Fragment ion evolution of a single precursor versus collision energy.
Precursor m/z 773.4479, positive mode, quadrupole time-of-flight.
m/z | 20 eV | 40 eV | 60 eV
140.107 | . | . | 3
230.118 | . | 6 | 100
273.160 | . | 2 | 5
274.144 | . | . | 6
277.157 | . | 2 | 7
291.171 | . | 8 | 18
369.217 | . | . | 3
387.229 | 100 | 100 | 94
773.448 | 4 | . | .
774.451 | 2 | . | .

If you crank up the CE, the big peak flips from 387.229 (C22H31N2O4+) to 230.118 (C14H16NO2+).
adduct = [2M+H]+
fragments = 387.229 C22H31N2O4+; 291.171 C16H23N2O3+; 230.118 C14H16NO2+
formula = C22H30N2O4
smiles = O=C(Nc1cccc(C(=O)N2CCOC3(CCOCC3)C2)c1)C1CCCCC1
